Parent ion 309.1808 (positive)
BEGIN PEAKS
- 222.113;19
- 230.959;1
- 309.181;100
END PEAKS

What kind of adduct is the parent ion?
[M+H]+
Neutral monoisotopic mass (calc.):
308.1736
Which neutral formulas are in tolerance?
C16H24N2O4 (-0.3 ppm), C11H25ClN6O2 (+2.5 ppm), C10H25N6O3P (+3.1 ppm); 11 CHNOPSFCl formulas within 5 ppm
Empirical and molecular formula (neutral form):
C16H24N2O4
2D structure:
COc1ccc(OCC(=O)NCCCN2CCOCC2)cc1
Instrument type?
Orbitrap ID-X
Energy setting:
NCE 15
